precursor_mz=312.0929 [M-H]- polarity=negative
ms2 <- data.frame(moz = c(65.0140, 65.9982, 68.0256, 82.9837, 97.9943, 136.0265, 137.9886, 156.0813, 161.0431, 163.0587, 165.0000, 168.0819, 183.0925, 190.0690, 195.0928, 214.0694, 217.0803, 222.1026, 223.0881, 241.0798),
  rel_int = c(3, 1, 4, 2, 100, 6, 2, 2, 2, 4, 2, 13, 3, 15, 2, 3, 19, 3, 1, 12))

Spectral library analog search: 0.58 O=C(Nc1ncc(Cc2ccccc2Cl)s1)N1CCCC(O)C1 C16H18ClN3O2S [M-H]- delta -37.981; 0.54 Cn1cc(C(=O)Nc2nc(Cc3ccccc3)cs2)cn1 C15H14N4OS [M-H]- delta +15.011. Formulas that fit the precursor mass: C15H21ClNO2P (+1.1 ppm), C15H15N5OS (+1.4 ppm), C12H22ClFNO3P (-2.6 ppm), C11H15N5O6 (-6.6 ppm), C15H12FN5O2 (+8.5 ppm); 45 CHNOPSFCl formulas within 10 ppm. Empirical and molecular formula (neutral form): C15H15N5OS. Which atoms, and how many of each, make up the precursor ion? C15H14N5OS-. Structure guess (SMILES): Cc1ccc(Cc2cnc(NC(=O)c3c[nH]nn3)s2)cc1C. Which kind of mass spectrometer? Bruker timsTOF Pro 2. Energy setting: 40 eV. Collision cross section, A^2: 184.6.
